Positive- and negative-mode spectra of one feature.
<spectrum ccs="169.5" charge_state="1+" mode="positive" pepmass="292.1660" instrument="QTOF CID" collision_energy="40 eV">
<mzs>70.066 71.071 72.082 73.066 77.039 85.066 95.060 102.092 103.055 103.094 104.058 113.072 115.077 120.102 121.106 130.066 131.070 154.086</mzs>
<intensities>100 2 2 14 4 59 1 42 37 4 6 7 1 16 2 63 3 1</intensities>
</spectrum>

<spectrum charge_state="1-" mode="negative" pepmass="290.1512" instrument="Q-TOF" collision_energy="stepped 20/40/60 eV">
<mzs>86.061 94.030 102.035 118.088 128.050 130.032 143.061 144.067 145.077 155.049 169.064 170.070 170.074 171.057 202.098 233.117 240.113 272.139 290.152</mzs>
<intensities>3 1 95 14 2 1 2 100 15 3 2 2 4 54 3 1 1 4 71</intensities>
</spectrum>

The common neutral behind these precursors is 291.1587 from 292.1660 as [M+H]+; 291.1585 from 290.1512 as [M-H]-.
Q: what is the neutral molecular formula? C15H21N3O3. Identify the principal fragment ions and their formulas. from the [M-H]- precursor, 171.057 C10H7N2O-, 145.077 C9H9N2-, 144.067 C6H10NO3-, 118.088 C5H12NO2-, 102.035 C7H4N-. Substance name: 1-[1-(3-cyanophenyl)ethyl]-3-(2-hydroxy-3-methoxy-2-methylpropyl)urea. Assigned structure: COCC(C)(O)CNC(=O)NC(C)c1cccc(C#N)c1.
